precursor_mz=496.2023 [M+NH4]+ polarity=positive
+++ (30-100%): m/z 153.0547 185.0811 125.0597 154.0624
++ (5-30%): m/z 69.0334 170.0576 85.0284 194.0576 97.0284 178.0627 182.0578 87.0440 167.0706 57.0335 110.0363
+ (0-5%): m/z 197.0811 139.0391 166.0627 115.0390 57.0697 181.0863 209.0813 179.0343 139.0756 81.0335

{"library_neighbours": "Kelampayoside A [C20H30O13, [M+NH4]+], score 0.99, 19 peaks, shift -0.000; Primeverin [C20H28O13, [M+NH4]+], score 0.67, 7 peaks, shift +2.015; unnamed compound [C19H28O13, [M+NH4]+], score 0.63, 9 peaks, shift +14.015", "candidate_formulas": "C26H27F4O2P (0.0 ppm), C20H30O13 (-0.3 ppm), C22H30ClF3N2O2S (+3.4 ppm), C15H29F6N2O6P (+3.6 ppm), C20H26F4N4O3S (+4.8 ppm); 157 CHNOPSFCl formulas within 5 ppm", "formula": "C20H30O13", "precursor_ion": "C20H34NO13+", "rdbe": "6", "smiles": "COc1cc(OC2OC(COC3OCC(O)C(O)C3O)C(O)C(O)C2O)cc(OC)c1OC", "instrument": "Orbitrap ID-X", "collision_energy": "60% (normalized)"}
